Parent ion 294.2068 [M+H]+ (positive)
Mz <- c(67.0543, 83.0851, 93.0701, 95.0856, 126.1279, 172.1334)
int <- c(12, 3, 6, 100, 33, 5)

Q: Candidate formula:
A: C17H27NO3
Q: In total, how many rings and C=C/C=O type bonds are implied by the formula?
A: 5
Q: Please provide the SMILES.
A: N(C(=O)C1CCC2CC2C1)C(CC1CCCCC1)C(=O)O
Q: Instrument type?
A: Bruker timsTOF Pro 2
Q: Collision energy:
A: 40 eV
Q: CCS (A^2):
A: 173.6
